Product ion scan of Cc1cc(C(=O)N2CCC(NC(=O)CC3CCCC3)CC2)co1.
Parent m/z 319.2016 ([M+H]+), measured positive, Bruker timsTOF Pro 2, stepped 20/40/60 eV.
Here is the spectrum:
tall (>30%)	109.0294 209.1297 319.2024
medium (5-30%)	84.0821 192.1030
short (<5%)	81.0342 83.0866
CCS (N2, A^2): 180.9
